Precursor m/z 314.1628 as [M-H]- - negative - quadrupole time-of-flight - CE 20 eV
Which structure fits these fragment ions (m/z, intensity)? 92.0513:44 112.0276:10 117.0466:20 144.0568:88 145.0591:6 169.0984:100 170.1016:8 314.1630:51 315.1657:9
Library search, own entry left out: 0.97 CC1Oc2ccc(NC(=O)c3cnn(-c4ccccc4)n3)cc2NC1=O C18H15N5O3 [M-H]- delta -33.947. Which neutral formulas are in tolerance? C8H23ClFN9O (+0.8 ppm), C16H21N5O2 (+1.7 ppm), C15H25NO6 (+6.0 ppm); 24 CHNOPSFCl formulas within 10 ppm. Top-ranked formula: C16H21N5O2. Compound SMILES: CNC(=O)C(CC(C)C)NC(=O)c1cnn(-c2ccccc2)n1.
